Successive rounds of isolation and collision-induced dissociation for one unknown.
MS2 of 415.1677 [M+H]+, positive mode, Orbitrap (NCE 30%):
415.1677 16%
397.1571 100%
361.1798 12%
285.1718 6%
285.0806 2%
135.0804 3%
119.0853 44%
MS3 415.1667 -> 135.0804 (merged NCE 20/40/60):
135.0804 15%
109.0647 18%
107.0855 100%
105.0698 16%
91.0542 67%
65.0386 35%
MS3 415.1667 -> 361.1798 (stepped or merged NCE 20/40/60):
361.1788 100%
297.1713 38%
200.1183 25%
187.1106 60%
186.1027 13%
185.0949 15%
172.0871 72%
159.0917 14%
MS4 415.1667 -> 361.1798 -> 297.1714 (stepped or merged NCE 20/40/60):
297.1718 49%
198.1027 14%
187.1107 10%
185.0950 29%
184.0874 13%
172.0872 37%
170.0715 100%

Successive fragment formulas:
C19H29Cl2N4O2+ -(ClH3O)-> C19H26ClN4O+ -(C2H5Cl)-> C17H21N4O+
Neutral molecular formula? C19H28Cl2N4O2
Any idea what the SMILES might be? Cn1c(CCCCCCC(=O)NO)nc2cc(N(CCCl)CCCl)ccc21
Identify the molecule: Tinostamustine
